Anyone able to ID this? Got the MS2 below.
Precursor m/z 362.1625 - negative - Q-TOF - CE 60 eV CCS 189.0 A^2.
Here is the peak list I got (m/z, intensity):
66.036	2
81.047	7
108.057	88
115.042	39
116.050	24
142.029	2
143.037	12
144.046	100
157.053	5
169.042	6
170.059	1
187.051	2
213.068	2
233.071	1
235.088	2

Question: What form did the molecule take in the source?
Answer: [M-H]-
Question: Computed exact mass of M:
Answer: 363.1695
Question: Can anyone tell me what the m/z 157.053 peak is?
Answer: C8H5N4-
Question: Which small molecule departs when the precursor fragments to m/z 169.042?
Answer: C10H15N3O
Question: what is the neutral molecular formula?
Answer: C20H21N5O2
Question: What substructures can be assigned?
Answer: amide, benzene ring, pyridine, pyrrolidine
Question: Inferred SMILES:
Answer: O=C(c1cc2ccccc2[nH]c1=O)N1CCCC1Cn1cc(C2CC2)nn1
Question: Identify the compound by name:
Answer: 3-[(2S)-2-[(4-cyclopropyl-1H-1,2,3-triazol-1-yl)methyl]pyrrolidine-1-carbonyl]-1,2-dihydroquinolin-2-one
